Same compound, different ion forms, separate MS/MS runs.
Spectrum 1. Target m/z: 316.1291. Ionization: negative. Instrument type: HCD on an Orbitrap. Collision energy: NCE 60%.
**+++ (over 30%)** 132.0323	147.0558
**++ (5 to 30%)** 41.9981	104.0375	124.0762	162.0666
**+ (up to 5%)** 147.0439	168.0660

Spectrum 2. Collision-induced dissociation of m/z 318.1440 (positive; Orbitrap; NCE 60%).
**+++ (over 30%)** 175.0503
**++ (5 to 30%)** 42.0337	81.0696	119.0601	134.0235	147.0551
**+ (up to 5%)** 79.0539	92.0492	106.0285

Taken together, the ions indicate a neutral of 317.1364 from 316.1291 as [M-H]-, 317.1367 from 318.1440 as [M+H]+.
Q: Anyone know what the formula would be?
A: C16H19N3O4
Q: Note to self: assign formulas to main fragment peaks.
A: from the [M+H]+ precursor, 175.0503 C9H7N2O2+, 147.0551 C8H7N2O+, 119.0601 C7H7N2+, 81.0696 C6H9+, 42.0337 C2H4N+
Q: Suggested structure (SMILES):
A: Cn1cc(C(=O)NC2CCC(C(=O)O)CC2)c(-c2ccco2)n1
